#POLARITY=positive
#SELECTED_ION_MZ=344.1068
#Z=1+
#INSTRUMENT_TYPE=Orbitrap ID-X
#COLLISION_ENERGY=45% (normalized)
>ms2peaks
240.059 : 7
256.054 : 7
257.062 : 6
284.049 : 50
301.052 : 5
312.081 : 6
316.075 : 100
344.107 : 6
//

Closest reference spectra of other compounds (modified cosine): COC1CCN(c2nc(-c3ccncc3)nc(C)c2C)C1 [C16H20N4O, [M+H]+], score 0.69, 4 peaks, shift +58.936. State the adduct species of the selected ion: [M+H]+. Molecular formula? C17H17N3O3S. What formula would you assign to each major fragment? 316.075 C15H14N3O3S+, 312.081 C16H14N3O2S+, 284.049 C14H10N3O2S+, 256.054 C13H10N3OS+, 240.059 C13H10N3S+. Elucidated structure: CCOC(=O)c1sc2ncnc(Nc3ccccc3OC)c2c1C.
